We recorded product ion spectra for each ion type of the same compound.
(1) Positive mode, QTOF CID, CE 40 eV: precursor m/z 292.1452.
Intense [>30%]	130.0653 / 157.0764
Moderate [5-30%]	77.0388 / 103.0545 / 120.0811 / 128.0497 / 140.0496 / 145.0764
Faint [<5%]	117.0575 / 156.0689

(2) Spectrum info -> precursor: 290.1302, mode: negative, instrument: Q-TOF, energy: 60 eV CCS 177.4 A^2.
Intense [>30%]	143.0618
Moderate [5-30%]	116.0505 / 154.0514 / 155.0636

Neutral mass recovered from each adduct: 291.1379 from 292.1452 as [M+H]+, 291.1375 from 290.1302 as [M-H]-.
What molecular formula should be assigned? C18H17N3O. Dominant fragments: from the [M+H]+ precursor, 157.0764 C10H9N2+, 140.0496 C10H6N+, 130.0653 C9H8N+, 128.0497 C9H6N+, 120.0811 C8H10N+. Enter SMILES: Cc1ccccc1NC(=O)Cn1cc(-c2ccccc2)cn1.
